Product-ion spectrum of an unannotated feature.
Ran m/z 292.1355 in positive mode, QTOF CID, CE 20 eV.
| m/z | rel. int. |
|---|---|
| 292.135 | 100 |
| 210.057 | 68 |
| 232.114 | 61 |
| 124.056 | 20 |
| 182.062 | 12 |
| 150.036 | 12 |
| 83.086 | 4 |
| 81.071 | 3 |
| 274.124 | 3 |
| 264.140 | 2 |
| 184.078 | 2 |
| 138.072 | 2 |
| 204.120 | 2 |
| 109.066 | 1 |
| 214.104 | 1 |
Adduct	[M+H]+
Formula	C16H18FNO3
Groups	ester; amide; methoxy; benzene ring; aryl fluoride
Smiles	COC(=O)Cc1ccc(NC(=O)C2CC=CCC2)cc1F
Name	methyl 2-[4-(cyclohex-3-ene-1-amido)-2-fluorophenyl]acetate
